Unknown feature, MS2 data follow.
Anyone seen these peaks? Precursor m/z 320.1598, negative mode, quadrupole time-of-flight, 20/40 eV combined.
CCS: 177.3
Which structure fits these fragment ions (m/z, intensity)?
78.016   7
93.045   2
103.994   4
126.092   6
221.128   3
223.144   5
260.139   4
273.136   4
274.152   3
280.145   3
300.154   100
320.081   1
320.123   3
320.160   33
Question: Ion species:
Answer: [M-H]-
Question: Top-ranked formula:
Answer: C14H22F3N3O2
Question: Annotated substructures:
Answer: amide, urea, pyrrolidine, trifluoromethyl
Question: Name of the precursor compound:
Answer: 1-(1-cyclohexanecarbonylpyrrolidin-3-yl)-3-(2,2,2-trifluoroethyl)urea
Question: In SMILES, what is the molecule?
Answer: O=C(NCC(F)(F)F)NC1CCN(C(=O)C2CCCCC2)C1
